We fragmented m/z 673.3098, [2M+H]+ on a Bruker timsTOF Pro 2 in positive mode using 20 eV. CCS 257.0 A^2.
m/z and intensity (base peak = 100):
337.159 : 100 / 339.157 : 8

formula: C17H24N2O3S
